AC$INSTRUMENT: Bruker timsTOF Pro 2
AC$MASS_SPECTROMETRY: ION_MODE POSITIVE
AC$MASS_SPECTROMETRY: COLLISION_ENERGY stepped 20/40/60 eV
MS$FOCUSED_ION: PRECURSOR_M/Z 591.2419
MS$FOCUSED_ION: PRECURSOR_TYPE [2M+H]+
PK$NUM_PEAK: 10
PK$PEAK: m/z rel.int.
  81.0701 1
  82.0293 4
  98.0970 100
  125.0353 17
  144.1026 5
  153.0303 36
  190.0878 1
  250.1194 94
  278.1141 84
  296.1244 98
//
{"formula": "C13H17N3O5", "precursor_ion": "C26H35N6O10+", "fragments": "296.1244 C13H18N3O5+; 278.1141 C13H16N3O4+; 250.1194 C12H16N3O3+; 153.0303 C6H5N2O3+; 144.1026 C7H14NO2+; 125.0353 C5H5N2O2+; 98.0970 C6H12N+; 82.0293 C4H4NO+", "smiles": "O=C(Cn1ccc(=O)[nH]c1=O)NC1(C(=O)O)CCCCC1", "name": "1-[2-(2,4-dioxo-1,2,3,4-tetrahydropyrimidin-1-yl)acetamido]cyclohexane-1-carboxylic acid"}
